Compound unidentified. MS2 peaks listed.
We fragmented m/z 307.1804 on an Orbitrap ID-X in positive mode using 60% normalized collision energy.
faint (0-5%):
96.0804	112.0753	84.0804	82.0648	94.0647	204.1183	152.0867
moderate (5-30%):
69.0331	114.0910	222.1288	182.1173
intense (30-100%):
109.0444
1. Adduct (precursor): [M+H]+
2. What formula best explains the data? C17H23FN2O2
3. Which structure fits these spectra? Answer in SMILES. O=C(NC1CN(Cc2cccc(F)c2)CCC1CO)C1CC1
